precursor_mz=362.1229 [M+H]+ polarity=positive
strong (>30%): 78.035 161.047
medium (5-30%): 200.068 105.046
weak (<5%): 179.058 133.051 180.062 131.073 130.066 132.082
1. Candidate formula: C17H14F3N5O
2. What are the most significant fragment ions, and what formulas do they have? 200.068 C10H9F3N+, 161.047 C7H5N4O+, 133.051 C6H5N4+
3. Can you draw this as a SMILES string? C1Cc2c(cccc2C(F)(F)F)N(C(=O)c2ccnc3c2nnn3C)C1
4. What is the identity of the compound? 1-{3-methyl-3H-[1,2,3]triazolo[4,5-b]pyridine-7-carbonyl}-5-(trifluoromethyl)-1,2,3,4-tetrahydroquinoline
5. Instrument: Bruker timsTOF Pro 2
6. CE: 60 eV
7. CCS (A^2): 177.4
